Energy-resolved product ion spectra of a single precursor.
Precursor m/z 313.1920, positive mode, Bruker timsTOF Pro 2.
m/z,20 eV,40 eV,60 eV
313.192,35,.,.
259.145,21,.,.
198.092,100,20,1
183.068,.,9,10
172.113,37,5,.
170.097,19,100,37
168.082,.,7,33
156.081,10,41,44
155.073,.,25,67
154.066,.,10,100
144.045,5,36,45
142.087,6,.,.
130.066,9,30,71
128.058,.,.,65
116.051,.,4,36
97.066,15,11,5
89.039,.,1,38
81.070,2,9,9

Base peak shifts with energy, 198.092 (C13H12NO+) first, then 154.066 (C11H8N+) at the top of the ramp.
Question: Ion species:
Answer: [M+H]+
Question: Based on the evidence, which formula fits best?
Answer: C19H24N2O2
Question: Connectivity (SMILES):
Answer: O=C(NCCC1CCCO1)c1cc2ccccc2n1CC1CC1
